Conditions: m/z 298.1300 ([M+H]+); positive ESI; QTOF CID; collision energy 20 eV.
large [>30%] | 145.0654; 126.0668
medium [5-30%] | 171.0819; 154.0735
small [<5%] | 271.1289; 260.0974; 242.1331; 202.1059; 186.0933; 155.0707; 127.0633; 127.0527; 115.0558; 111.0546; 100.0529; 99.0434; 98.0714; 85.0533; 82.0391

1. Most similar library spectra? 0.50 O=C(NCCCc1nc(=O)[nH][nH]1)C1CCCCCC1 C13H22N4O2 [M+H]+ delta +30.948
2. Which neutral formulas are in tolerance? C15H15N5O2 (+0.5 ppm), C9H21Cl2N7 (-2.8 ppm), C11H23NO6S (-6.3 ppm), C8H20FN7S2 (+7.3 ppm); 26 CHNOPSFCl formulas within 10 ppm
3. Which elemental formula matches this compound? C15H15N5O2
4. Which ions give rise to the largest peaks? 171.0819 C12H11O+; 154.0735 C5H8N5O+; 145.0654 C10H9O+; 115.0558 C9H7+; 85.0533 C2H5N4+
5. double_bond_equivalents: 11
6. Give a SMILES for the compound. O=C(Cn1cnnn1)NCCOc1cccc2ccccc12
